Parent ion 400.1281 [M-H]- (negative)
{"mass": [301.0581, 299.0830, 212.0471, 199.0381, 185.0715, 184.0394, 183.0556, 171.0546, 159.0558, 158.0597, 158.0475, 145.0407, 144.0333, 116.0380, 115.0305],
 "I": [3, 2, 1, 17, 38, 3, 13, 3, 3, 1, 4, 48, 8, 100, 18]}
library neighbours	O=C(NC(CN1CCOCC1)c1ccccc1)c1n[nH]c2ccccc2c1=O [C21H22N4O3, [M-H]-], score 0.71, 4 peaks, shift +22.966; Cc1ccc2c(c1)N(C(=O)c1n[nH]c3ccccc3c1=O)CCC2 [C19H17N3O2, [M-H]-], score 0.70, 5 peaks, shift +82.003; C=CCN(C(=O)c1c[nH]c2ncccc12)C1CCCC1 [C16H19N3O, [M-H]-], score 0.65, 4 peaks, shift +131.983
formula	C21H18F3N3O2
smiles	CC(c1cccc(C(F)(F)F)c1)N(C(=O)c1n[nH]c2ccccc2c1=O)C1CC1
instrument	Bruker timsTOF Pro 2
collision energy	60 eV
ccs	192.1
